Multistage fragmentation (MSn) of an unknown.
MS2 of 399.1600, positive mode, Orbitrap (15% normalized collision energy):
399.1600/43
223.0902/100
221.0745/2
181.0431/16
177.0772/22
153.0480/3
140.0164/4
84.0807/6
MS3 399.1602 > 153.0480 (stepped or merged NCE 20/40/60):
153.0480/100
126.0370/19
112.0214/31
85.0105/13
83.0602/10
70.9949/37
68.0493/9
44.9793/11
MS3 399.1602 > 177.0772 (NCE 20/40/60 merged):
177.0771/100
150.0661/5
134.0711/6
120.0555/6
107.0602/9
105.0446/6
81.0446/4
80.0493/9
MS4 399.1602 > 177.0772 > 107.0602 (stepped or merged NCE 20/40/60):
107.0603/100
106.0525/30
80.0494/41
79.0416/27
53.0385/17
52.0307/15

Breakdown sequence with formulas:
C19H23N6O2S+ -(C12H14N4O2)-> C7H9N2S+
C19H23N6O2S+ -(C11H14N2OS)-> C8H9N4O+ -(C2H2N2O)-> C6H7N2+
Adduct: [M+H]+
Formula: C19H22N6O2S
Smiles: n1cc(-c2cnc(OC3CCN(C(=O)Cc4cnc(C)s4)CC3)nc2)cn1C
